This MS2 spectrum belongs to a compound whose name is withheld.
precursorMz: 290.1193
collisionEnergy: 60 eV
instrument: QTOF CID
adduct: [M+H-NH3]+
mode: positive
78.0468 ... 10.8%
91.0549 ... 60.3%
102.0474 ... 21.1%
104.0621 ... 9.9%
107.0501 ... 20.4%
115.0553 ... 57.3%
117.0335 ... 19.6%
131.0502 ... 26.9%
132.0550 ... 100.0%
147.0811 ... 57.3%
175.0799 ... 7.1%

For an [M+H-NH3]+ ion, the uncharged species has mass 290.1193 + 16.0193 = 306.1386 Da.
Mass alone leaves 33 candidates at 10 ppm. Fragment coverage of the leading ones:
C16H19FN2O3 +2.0 ppm, 100%
C16H22N2O2S -5.3 ppm, 100%
C9H16F2N8O2 +7.0 ppm, 100%
C11H17F3N6O -9.9 ppm, 100%
C14H18F4N2O +10.0 ppm, 100%
C16H19FN2O3 and C16H22N2O2S explain the fragments about equally well. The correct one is C16H19FN2O3 (+2.0 ppm, RDBE 8).
Fragment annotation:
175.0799 C11H10FN+, loss of C5H7O3
132.0550 C9H8O+, loss of C7H9FNO2
117.0335 C8H5O+, loss of C8H12FNO2
104.0621 C8H8+, loss of C8H9FNO3
102.0474 C5H7FO+, loss of C11H10NO2
78.0468 C6H6+, loss of C10H11FNO3
Fragment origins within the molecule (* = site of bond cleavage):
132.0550 *Oc1ccc(*)cc1C1CC1
This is (2S,4R)-1-(3-cyclopropyl-4-methoxybenzoyl)-4-fluoropyrrolidine-2-carboxamide (C16H19FN2O3): COc1ccc(C(=O)N2CC(F)CC2C(N)=O)cc1C1CC1
